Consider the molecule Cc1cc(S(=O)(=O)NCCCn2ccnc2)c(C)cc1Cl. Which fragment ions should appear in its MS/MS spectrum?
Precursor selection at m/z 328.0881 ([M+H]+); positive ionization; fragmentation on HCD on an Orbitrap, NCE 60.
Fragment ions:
minor (≤ 5 %): 155.026, 104.062 [C8H8+], 96.068 [C5H8N2+], 95.049, 68.037 [C3H4N2+], 56.050 [C3H6N+]
intermediate (5–30 %): 202.993 [C8H8ClO2S+], 157.042, 69.045 [C3H5N2+]
dominant (> 30 %): 167.037, 139.031 [C8H8Cl+], 103.054 [C8H7+]
